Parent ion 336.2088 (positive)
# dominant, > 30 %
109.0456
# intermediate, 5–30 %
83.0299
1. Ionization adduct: [M+H]+
2. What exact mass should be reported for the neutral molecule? 335.2009
3. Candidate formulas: C18H26FN3O2 (+1.8 ppm), C11H23F2N9O (+6.4 ppm), C15H30FN3O2S (-8.2 ppm), C16H34NO2PS (-9.7 ppm); 21 CHNOPSFCl formulas within 10 ppm
4. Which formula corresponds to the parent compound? C18H26FN3O2
5. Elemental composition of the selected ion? C18H27FN3O2+
6. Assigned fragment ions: 109.0456 C7H6F+
7. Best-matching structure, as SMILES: CC(C)NC(=O)CCNC(=O)C1CCCN1Cc1ccc(F)cc1
8. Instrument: Bruker timsTOF Pro 2
9. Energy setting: 60 eV
10. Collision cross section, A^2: 184.2
